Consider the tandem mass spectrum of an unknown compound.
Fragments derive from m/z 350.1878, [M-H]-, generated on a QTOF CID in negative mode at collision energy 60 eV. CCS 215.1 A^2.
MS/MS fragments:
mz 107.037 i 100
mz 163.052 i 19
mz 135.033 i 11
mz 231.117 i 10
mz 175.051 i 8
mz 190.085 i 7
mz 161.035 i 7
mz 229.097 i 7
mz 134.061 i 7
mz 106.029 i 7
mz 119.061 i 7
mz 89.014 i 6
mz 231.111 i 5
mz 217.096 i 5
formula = C21H25N3O2
smiles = Cc1cc(=O)[nH]cc1C(=O)N1CCC(CN2CCc3ccccc32)CC1
